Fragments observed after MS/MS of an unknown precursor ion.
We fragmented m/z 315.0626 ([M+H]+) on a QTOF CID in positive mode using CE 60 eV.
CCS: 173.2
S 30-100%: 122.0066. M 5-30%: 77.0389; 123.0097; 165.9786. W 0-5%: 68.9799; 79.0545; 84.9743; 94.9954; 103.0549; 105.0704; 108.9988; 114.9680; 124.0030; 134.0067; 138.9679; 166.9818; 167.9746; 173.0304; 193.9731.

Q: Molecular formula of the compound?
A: C16H14N2OS2
Q: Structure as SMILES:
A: Cc1ccc(C)c(NC(=O)c2csc(-c3cccs3)n2)c1
